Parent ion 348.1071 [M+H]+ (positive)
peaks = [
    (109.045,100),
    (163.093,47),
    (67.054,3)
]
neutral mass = 347.0991
formula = C18H18FNO3S
precursor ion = C18H19FNO3S+
rdbe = 10
smiles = COC(=O)c1csc(NC(=O)C2(c3ccc(F)cc3)CCCC2)c1
instrument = Bruker timsTOF Pro 2
collision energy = 40 eV
ccs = 183.7
